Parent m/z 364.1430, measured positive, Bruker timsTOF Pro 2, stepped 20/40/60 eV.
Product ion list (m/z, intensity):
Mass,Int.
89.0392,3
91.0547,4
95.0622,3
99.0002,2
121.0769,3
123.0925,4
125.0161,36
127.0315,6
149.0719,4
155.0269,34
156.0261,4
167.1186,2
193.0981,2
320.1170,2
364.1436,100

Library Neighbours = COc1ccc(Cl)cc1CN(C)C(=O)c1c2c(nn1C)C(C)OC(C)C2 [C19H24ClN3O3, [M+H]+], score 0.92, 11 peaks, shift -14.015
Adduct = [M+H]+
Formula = C18H22ClN3O3
Smiles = COc1cccc(Cl)c1CNC(=O)c1c2c(nn1C)C(C)OC(C)C2
